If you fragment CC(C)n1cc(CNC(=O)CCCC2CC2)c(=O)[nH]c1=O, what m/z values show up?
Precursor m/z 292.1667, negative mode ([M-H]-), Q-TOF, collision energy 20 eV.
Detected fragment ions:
```
- 249.1604(100)
- 140.0705(26)
- 292.1691(21)
- 110.0591(20)
```
Ion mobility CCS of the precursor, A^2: 183.3
